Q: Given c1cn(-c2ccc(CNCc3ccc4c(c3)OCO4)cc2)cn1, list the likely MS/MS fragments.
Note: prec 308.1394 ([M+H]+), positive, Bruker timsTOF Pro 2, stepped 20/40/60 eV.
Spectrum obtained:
308.1407 (100, C18H18N3O2+), 158.0845 (26, C10H10N2+), 172.0876 (19, C10H10N3+), 144.0689 (15, C9H8N2+), 157.0768 (6, C10H9N2+), 105.0576 (4, C7H7N+), 130.0657 (4, C9H8N+), 104.0519 (3, C7H6N+), 135.0449 (3, C8H7O2+), 131.0737 (3, C9H9N+), 90.0467 (2, C7H6+), 117.0581 (2, C8H7N+)
CCS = 169.3
